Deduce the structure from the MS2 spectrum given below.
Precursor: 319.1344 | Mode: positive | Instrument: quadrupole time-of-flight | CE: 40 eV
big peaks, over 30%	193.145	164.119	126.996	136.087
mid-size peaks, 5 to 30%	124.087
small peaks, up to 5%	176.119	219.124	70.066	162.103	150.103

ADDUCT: [M+H]+
FORMULA: C14H18N6OS
NAME: 3-{5H,6H,7H-pyrrolo[2,1-c][1,2,4]triazol-3-yl}-N-(1,3-thiazol-2-yl)piperidine-1-carboxamide
SMILES: O=C(Nc1nccs1)N1CCCC(c2nnc3n2CCC3)C1
